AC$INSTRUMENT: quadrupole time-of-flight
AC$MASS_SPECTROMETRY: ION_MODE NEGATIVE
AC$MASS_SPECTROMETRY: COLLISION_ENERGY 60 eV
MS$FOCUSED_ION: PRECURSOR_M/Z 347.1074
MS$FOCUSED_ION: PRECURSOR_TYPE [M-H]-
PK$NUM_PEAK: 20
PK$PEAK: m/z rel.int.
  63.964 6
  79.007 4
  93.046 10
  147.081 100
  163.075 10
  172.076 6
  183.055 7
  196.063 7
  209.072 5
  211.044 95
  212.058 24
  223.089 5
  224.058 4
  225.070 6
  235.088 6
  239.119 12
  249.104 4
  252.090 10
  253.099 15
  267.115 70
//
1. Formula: C17H20N2O4S
2. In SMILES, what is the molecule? COc1ccc(C)nc1NS(=O)(=O)c1ccc2c(c1)CC(C)(C)O2
3. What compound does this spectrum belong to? N-(3-methoxy-6-methylpyridin-2-yl)-2,2-dimethyl-2,3-dihydro-1-benzofuran-5-sulfonamide
